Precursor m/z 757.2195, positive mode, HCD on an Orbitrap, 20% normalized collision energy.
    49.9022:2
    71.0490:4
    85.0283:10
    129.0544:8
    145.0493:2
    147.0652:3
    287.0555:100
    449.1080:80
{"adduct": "[M+H]+", "formula": "C33H40O20", "fragments": "449.1080 C21H21O11+, 287.0555 C15H11O6+, 129.0544 C6H9O3+, 85.0283 C4H5O2+, 71.0490 C4H7O+", "class": "Phenylpropanoids and polyketides > Flavonoids > Flavonoid glycosides", "np_class": "Shikimates and Phenylpropanoids > Flavonoids > Flavonols", "groups": "phenol, alcohol, glycoside, benzene ring", "smiles": "CC1OC(OC2C(Oc3c(-c4ccc(O)cc4)oc4cc(OC5OC(CO)C(O)C(O)C5O)cc(O)c4c3=O)OC(CO)C(O)C2O)C(O)C(O)C1O", "name": "Kaempferol 3-O-neohesperidoside 7-O-glucoside", "reported_from": "Blackstonia perfoliata, Allium ursinum, Allium neapolitanum"}
